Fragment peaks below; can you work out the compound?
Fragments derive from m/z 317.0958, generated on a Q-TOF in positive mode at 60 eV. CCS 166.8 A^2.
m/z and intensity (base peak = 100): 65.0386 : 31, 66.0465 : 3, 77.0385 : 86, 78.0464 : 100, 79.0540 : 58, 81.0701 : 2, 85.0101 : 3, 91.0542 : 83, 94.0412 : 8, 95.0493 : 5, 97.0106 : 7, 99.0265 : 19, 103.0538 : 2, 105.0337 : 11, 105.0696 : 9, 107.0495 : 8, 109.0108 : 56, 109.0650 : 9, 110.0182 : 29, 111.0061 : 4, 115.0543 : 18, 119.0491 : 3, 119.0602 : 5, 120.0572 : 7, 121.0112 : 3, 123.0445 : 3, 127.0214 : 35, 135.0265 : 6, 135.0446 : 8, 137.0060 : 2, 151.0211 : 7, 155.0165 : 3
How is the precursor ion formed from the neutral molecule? [M+H]+. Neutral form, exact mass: 316.0882. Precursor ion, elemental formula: C16H17N2O3S+. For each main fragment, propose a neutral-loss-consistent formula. 91.0542 C7H7+, 78.0464 C6H6+, 77.0385 C6H5+. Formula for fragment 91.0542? C7H7+. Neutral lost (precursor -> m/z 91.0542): C9H10N2O3S. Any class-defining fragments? 77.0385 = phenyl. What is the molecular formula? C16H16N2O3S. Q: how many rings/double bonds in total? 10. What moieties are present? benzene ring, imidazole. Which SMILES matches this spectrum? O=S(=O)(c1cc(C)ccc1OCC)n1cnc2ccccc21. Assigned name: 1-(2-ethoxy-5-methylbenzenesulfonyl)-1H-1,3-benzodiazole.
